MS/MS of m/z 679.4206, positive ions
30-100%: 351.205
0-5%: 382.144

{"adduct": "[2M+Na]+", "formula": "C20H28N2O2", "instrument": "Bruker timsTOF Pro 2", "collision_energy": "40 eV", "ccs": "260.0"}
